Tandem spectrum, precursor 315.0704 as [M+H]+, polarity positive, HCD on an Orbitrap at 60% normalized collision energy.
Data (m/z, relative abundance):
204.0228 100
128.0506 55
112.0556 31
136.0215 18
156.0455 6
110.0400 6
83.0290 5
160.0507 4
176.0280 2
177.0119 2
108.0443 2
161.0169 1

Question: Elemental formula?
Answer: C15H11FN4OS
Question: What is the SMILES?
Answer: Cc1cnc(C(=O)Nc2nc(-c3ccccn3)cs2)c(F)c1
